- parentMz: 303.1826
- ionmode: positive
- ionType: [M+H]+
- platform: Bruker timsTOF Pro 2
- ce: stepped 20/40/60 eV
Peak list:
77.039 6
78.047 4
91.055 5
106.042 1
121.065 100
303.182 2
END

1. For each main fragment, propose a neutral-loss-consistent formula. 121.065 C8H9O+, 91.055 C7H7+, 77.039 C6H5+
2. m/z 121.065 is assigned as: C8H9O+
3. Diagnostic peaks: 121.065 = methoxybenzyl; 91.055 = benzyl/tropylium; 77.039 = phenyl
4. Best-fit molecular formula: C16H22N4O2
5. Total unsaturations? 8
6. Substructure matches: methoxy, tertiary amine, aniline nitrogen, benzene ring
7. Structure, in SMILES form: COc1ccc(CN2CCCN(c3nnc(C)o3)CC2)cc1
